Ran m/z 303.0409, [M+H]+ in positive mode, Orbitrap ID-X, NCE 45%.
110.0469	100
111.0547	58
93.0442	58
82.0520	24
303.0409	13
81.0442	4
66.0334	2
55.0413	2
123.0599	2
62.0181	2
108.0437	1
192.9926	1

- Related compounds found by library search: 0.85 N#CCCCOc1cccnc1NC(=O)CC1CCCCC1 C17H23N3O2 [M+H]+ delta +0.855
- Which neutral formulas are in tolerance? C12H9F3N2O2S (-0.2 ppm), C7H12F5O5P (-2.1 ppm), C7H10ClF3N6S (+2.6 ppm); 35 CHNOPSFCl formulas within 5 ppm
- Best-fit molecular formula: C12H9F3N2O2S
- What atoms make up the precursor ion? C12H10F3N2O2S+
- Structure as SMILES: Nc1cccnc1S(=O)(=O)c1cccc(C(F)(F)F)c1
